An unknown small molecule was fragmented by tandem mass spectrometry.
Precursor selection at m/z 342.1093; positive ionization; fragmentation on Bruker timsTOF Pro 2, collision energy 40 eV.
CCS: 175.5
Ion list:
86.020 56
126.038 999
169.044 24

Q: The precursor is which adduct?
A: [M+H]+
Q: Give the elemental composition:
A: C15H17F2N3O2S
Q: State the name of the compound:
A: 1-[2-(2,4-difluorophenoxy)ethyl]-3-[(4,5-dimethyl-1,3-thiazol-2-yl)methyl]urea
Q: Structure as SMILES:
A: C(CNC(=O)NCc1nc(C)c(C)s1)Oc1ccc(F)cc1F
